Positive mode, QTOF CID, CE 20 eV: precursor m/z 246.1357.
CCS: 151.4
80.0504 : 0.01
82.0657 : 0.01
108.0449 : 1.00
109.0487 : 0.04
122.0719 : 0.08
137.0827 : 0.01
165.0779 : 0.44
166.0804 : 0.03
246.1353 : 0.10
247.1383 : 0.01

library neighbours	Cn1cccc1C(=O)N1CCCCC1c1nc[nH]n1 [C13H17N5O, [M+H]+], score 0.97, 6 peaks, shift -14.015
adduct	[M+H]+
neutral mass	245.1277
formula	C12H15N5O
smiles	Cn1cccc1C(=O)N1CCCC1c1ncn[nH]1
